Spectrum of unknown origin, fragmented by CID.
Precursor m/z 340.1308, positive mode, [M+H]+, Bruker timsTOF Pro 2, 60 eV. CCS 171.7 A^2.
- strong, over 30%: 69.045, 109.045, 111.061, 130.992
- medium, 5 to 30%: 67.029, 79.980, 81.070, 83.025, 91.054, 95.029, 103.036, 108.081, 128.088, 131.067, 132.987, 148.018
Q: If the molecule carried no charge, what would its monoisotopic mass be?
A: 339.1228
Q: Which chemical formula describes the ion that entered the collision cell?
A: C13H21F3N3O2S+
Q: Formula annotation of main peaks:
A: 131.067 C7H9F2+, 130.992 C3H3N2O2S+, 111.061 C7H8F+, 109.045 C7H6F+, 81.070 C6H9+, 79.980 H2NO2S+, 69.045 C3H5N2+, 67.029 C3H3N2+
Q: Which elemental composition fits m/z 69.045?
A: C3H5N2+
Q: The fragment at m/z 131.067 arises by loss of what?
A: C6H12FN3O2S
Q: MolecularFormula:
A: C13H20F3N3O2S
Q: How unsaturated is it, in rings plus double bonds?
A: 4
Q: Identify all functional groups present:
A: sulfonamide; pyrazole; trifluoromethyl
Q: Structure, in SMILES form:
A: FC(F)(F)C1CCCCC1NS(=O)(=O)c1cnn(C(C)C)c1
